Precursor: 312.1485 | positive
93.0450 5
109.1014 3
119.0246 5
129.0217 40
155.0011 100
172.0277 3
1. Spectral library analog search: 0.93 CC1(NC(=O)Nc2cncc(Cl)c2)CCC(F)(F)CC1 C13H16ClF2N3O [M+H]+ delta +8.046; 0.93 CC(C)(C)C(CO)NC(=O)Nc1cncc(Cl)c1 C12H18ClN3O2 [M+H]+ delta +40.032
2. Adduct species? [M+H]+
3. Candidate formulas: C13H21N5O2S (-1.2 ppm), C13H27ClNO3P (-1.6 ppm), C15H22ClN3O2 (+3.8 ppm), C10H19F6N3O (-6.5 ppm), C11H20F3N5S (+6.7 ppm); 28 CHNOPSFCl formulas within 10 ppm
4. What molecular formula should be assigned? C15H22ClN3O2
5. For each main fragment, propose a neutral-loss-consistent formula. 155.0011 C6H4ClN2O+, 129.0217 C5H6ClN2+, 119.0246 C6H3N2O+, 93.0450 C5H5N2+
6. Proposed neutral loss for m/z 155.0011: C9H19NO
7. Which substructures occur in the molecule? methoxy; urea; pyridine; aryl chloride
8. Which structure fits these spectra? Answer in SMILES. C(CC1CCC(OC)CC1)NC(=O)Nc1cncc(Cl)c1
9. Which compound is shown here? 1-(5-chloropyridin-3-yl)-3-[2-(4-methoxycyclohexyl)ethyl]urea
10. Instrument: Bruker timsTOF Pro 2
11. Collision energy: 40 eV
12. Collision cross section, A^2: 187.4
